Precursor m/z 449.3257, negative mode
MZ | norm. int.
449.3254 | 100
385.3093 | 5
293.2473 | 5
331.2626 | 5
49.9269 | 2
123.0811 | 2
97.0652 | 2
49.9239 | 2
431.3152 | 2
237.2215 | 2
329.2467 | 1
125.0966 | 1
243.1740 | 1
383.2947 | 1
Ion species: [M-H]-. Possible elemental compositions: C25H48F2O2S (-3.0 ppm), C21H44F2N6S (+3.0 ppm), C27H46O5 (-3.4 ppm); 17 CHNOPSFCl formulas within 5 ppm. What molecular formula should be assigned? C27H46O5. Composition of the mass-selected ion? C27H45O5-. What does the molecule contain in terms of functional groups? carboxylic acid, alcohol, steroid-type tetracycle. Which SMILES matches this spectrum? CCC1C(O)C2C(CC(O)C3(C)C(C(C)CC(C)C(=O)O)CCC23)C2(C)CCC(O)CC12. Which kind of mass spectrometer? Orbitrap ID-X, MSn scans merged into one pseudo-MS2. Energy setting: NCE 20/40/60 merged.
